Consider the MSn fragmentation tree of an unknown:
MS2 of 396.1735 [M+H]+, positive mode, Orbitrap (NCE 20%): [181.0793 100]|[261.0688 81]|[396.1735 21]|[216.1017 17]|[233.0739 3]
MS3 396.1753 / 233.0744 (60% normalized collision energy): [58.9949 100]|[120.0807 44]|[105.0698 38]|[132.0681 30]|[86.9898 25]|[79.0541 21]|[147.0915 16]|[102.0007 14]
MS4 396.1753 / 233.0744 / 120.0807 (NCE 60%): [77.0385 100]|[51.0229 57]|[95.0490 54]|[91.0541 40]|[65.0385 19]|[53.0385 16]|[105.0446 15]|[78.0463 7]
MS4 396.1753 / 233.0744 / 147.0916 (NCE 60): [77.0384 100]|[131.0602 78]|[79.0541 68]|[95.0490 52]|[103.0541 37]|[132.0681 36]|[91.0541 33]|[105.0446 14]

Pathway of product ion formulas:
C22H26N3O2S+, minus C10H13NO gives C12H13N2OS+, minus C4H3NOS gives C8H10N+
C22H26N3O2S+, minus C10H13NO gives C12H13N2OS+, minus C3H2OS gives C9H11N2+
Write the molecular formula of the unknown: C22H25N3O2S
Write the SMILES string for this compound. Cc1cc(C)c(NC(=O)CC2SC(Nc3ccc(C)c(C)c3)=NC2=O)c(C)c1
